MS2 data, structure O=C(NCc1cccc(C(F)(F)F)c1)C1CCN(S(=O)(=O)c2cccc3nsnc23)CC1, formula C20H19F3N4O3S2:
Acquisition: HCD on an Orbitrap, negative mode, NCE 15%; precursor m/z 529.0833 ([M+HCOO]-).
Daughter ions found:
44.998; 182
198.963; 559
483.078; 1000
